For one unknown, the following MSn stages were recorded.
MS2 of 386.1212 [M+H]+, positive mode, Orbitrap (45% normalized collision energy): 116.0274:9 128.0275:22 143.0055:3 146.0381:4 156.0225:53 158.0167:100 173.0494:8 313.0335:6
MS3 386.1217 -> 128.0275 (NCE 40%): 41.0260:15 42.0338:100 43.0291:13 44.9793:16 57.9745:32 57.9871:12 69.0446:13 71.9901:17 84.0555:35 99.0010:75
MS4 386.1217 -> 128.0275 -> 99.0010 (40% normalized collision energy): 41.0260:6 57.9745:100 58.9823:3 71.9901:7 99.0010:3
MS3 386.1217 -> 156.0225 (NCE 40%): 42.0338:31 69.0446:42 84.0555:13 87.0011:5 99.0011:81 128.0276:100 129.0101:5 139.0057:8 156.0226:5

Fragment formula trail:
C16H22ClFN5OS+ -(C11H16ClFN2)-> C5H6N3OS+
Question: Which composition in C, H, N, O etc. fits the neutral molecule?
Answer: C16H21ClFN5OS
Question: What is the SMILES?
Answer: Cc1nnc(SCC(=O)NC(C)(C)C)n1NCc1c(F)cccc1Cl
